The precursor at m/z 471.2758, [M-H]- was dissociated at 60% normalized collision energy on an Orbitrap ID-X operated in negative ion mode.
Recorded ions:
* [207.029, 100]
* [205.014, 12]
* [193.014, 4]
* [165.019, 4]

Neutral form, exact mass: 472.2825
Assigned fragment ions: 207.029 C10H7O5-; 205.014 C10H5O5-; 193.014 C9H5O5-
Mass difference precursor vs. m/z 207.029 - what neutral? C18H32O
Formula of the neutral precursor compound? C28H40O6
Ontology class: Lipids and lipid-like molecules > Prenol lipids > Sesquiterpenoids
Which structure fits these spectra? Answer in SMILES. CC(C)CC(c1c(O)c(C=O)c(O)c(C=O)c1O)C1(C)CCC2C1C1C(CCC2(C)O)C1(C)C
Usual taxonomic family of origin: Myrtaceae
